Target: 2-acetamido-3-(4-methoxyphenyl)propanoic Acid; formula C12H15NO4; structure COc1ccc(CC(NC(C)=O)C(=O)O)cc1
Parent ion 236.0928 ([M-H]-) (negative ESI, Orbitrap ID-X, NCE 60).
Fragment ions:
tall (30-100%)	58.029 [C2H4NO-],41.998 [CNO-],106.042 [C7H6O-],119.050 [C8H7O-]
medium (5-30%)	72.009 [C2H2NO2-],177.055 [C10H9O3-],117.034 [C8H5O-],118.042 [C8H6O-]
